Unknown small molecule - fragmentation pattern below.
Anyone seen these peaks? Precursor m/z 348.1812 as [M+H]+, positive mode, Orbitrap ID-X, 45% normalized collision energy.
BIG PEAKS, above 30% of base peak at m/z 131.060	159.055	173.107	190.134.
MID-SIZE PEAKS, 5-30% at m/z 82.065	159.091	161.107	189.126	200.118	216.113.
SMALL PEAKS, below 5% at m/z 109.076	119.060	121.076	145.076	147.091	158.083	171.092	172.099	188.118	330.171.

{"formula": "C20H21N5O", "smiles": "O=C(Cc1[nH]nc2ccccc12)N1Cc2ncccc2N2CCCC2C1"}
